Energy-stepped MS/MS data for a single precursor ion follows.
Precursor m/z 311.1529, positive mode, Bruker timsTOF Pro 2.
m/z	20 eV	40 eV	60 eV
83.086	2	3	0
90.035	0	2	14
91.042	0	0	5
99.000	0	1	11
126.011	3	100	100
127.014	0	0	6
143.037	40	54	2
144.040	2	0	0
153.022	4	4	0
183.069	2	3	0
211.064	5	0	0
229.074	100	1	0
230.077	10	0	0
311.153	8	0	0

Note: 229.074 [C10H14ClN2O2+] is the top peak at low CE, replaced by 126.011 [C6H5ClN+] once the energy is high.
Which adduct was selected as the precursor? [M+H]+. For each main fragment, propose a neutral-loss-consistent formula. 229.074 C10H14ClN2O2+; 143.037 C6H8ClN2+; 126.011 C6H5ClN+; 90.035 C6H4N+. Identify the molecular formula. C16H23ClN2O2. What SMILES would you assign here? CCC(OC1CCCCC1)C(=O)NCc1ccc(Cl)cn1.
